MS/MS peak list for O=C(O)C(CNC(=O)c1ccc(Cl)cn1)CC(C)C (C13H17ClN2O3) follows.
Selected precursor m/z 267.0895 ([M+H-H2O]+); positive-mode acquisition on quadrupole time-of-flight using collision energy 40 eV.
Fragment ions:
mass | I [%] | Ion
----- | ----- | -----
111.9957 | 100 | C5H3ClN+
135.0440 | 62 | C8H7O2+
139.9901 | 56 | C6H3ClNO+
77.0382 | 48 | C6H5+
107.0494 | 40 | C7H7O+
93.0701 | 38 | C7H9+
91.0549 | 16 | C7H7+
111.0811 | 10 | C7H11O+
92.0258 | 8 | 
79.0541 | 5 | C6H7+
CCS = 159.7
